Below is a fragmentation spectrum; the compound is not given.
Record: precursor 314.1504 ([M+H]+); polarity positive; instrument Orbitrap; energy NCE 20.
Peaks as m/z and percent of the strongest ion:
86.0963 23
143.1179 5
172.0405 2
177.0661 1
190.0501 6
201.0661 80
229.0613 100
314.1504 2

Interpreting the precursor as [M+H]+ gives M = 314.1504 - 1.0073, i.e. 313.1431 Da.
Candidate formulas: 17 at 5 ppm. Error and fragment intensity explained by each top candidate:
C9H21ClFN7O2 +0.6 ppm, 99%
C10H19N9OS -0.7 ppm, 60%
C8H21FN7O3P +1.2 ppm, 99%
C17H19N3O3 +1.5 ppm, 99%
Equal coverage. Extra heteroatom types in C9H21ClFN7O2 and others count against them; C17H19N3O3 stands (+1.5 ppm, RDBE 10).
Taking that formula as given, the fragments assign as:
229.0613 C12H9N2O3+, loss of C5H11N
201.0661 C11H9N2O2+, loss of C6H11NO
143.1179 C7H15N2O+, loss of C10H5NO2
86.0963 C5H12N+, loss of C12H8N2O3
Verdict: CC1CCN(C(=O)CNC(=O)c2c[nH]c3ccccc3c2=O)C1 (formula C17H19N3O3).
